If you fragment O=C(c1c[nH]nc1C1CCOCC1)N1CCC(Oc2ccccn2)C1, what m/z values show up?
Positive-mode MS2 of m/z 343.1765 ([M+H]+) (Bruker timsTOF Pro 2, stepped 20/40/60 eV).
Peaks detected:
DOMINANT at m/z 343.177 [C18H23N4O3+], 133.076 [C8H9N2+], 165.103 [C9H13N2O+], 179.082 [C9H11N2O2+], 248.140 [C13H18N3O2+], 106.066 [C7H8N+].
INTERMEDIATE at m/z 70.066 [C4H8N+], 96.045 [C5H6NO+], 161.071 [C9H9N2O+], 136.076 [C8H10NO+], 151.087 [C8H11N2O+], 118.053 [C7H6N2+], 107.062 [C6H7N2+], 135.056 [C7H7N2O+], 79.055, 148.076 [C9H10NO+], 191.082 [C10H11N2O2+], 80.050 [C5H6N+], 77.039, 78.034 [C5H4N+].
